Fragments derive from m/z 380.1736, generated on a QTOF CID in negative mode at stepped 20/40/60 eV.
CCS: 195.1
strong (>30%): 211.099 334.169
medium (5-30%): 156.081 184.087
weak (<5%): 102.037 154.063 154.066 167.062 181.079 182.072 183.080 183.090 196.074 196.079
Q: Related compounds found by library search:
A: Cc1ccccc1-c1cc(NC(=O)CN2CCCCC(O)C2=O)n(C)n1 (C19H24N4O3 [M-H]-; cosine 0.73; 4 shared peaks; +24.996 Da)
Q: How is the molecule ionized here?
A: [M+HCOO]-
Q: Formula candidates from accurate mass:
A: C8H24ClF2N9O (-1.9 ppm), C19H21N5O (+2.3 ppm), C14H27FN3O3P (-6.0 ppm), C18H25NO5 (+6.3 ppm), C16H31ClNO2P (-8.0 ppm); 26 CHNOPSFCl formulas within 10 ppm
Q: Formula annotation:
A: C19H21N5O
Q: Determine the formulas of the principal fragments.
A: 334.169 C19H20N5O-; 211.099 C12H11N4-; 184.087 C11H10N3-
Q: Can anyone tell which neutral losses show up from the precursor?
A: CH2O2 (formic acid from the adduct) to 334.169
Q: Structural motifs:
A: urea, pyridine
Q: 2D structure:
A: O=C(NC1CC=CCC1)N1CCc2nnc(-c3ccncc3)cc2C1
